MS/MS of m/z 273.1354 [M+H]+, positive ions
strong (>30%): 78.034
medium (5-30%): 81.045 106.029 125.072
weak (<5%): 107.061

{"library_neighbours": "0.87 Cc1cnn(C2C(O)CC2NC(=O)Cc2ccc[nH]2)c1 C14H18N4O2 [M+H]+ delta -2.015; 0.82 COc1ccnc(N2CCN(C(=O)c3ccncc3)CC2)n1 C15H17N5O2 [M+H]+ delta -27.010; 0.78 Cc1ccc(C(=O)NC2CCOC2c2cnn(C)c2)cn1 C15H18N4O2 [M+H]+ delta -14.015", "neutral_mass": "272.1273", "formula": "C14H16N4O2", "rdbe": "9", "smiles": "c1(C(=O)N2CCOC(Cn3cccn3)C2)cccnc1", "instrument": "Bruker timsTOF Pro 2", "collision_energy": "60 eV", "ccs": "159.0"}
